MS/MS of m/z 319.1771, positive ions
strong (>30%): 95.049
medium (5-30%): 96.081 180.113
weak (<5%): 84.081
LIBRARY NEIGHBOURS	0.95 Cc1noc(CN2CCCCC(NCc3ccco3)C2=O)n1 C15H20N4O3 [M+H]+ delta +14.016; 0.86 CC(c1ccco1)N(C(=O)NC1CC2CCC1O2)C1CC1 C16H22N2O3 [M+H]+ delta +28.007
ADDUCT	[M+H]+
FORMULA	C16H22N4O3
GROUPS	lactam, secondary amine, furan
SMILES	Cc1noc(CN2CCCCC(NCc3ccoc3C)C2=O)n1
INSTRUMENT	Bruker timsTOF Pro 2
COLLISION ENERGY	40 eV
CCS	177.1
